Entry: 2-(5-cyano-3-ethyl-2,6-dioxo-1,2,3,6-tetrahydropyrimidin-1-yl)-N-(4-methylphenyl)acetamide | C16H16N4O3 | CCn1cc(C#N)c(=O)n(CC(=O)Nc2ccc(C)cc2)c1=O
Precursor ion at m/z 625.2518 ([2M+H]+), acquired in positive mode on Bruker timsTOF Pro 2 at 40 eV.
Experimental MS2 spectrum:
strong (>30%): 206.057
medium (5-30%): 166.063 178.063 313.128
Collision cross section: 239.4
